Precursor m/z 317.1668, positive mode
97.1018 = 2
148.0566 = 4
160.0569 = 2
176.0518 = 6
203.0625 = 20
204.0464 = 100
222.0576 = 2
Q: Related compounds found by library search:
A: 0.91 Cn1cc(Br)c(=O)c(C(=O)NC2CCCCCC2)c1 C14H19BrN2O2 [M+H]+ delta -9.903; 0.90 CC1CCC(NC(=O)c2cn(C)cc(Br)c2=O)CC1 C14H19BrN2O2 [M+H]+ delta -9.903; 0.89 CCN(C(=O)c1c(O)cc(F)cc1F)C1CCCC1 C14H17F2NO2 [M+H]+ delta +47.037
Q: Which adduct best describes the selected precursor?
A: [M+H]+
Q: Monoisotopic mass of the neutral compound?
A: 316.1587
Q: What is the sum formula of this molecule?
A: C18H21FN2O2
Q: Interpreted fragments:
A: 204.0464 C11H7FNO2+; 203.0625 C11H8FN2O+; 176.0518 C10H7FNO+; 148.0566 C9H7FN+
Q: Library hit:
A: N-(2,2-dimethylcyclopentyl)-6-fluoro-8-methyl-4-oxo-1,4-dihydroquinoline-3-carboxamide
Q: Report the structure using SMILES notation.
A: Cc1cc(F)cc2c(=O)c(C(=O)NC3CCCC3(C)C)c[nH]c12
Q: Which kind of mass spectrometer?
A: Bruker timsTOF Pro 2
Q: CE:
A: 40 eV
Q: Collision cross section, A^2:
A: 178.1
